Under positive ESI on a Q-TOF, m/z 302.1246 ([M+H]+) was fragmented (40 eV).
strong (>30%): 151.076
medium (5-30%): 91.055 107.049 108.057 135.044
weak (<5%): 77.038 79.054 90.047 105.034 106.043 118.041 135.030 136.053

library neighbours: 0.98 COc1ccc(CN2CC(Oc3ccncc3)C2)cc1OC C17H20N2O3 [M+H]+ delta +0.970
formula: C14H15N5O3
groups: methoxy, benzene ring, pyrazole, pyrimidine
smiles: COc1ccc(CNc2nc(=O)c3cn[nH]c3[nH]2)cc1OC
